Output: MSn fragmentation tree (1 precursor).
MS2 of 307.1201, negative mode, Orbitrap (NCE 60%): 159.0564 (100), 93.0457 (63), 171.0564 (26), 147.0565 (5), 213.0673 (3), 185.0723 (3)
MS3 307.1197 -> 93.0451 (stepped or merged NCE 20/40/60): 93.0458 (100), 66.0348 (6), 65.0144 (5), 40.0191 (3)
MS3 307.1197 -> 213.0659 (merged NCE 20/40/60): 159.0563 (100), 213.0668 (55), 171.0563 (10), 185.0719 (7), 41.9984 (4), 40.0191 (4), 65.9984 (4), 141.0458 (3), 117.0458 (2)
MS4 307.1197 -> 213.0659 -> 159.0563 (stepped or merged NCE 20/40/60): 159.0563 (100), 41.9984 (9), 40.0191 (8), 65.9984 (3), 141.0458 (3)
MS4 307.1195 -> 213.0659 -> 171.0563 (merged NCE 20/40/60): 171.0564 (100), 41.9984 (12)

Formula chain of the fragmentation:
C17H15N4O2- -(C12H10N2O2)-> C5H5N2-
C17H15N4O2- -(C5H6N2)-> C12H9N2O2- -(C3H2O)-> C9H7N2O-
C17H15N4O2- -(C5H6N2)-> C12H9N2O2- -(C2H2O)-> C10H7N2O-
Question: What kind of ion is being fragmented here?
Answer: [M-H]-
Question: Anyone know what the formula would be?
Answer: C17H16N4O2
Question: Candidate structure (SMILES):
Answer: O=C(CCCc1nc(=O)c2ccccc2[nH]1)Nc1ccncc1
